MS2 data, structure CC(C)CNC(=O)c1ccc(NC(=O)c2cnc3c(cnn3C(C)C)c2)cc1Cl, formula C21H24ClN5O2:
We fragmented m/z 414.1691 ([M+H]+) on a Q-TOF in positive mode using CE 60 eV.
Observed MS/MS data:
[118.040   20, 146.036   100, 154.006   27, 154.990   4, 188.082   8]
Ion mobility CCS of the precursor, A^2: 215.0
